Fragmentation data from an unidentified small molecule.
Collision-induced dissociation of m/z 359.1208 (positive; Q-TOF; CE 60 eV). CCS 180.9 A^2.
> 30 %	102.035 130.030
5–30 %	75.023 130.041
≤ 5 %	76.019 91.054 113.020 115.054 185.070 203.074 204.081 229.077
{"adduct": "[M+H]+", "formula": "C19H16F2N2O3", "smiles": "N#Cc1cccc(C(=O)N2CCOC(c3cccc(OC(F)F)c3)C2)c1", "name": "3-{2-[3-(difluoromethoxy)phenyl]morpholine-4-carbonyl}benzonitrile"}
